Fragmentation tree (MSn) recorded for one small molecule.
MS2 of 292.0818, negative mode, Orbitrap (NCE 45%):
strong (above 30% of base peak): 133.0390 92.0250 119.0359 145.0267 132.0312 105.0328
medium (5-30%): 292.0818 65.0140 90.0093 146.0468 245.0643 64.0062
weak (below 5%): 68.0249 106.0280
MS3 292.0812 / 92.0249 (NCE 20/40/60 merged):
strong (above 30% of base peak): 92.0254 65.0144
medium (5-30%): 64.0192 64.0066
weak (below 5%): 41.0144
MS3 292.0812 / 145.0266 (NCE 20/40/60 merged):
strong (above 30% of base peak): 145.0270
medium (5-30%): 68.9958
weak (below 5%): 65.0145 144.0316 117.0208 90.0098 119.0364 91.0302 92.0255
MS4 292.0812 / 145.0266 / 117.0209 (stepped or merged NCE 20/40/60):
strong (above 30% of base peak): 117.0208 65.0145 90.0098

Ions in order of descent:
C13H9F3N5-, minus C6H5N5 gives C7H4F3-
ADDUCT	[M-H]-
FORMULA	C13H10F3N5
SMILES	FC(F)(F)c1cccc(CNc2ncnc3[nH]ncc23)c1
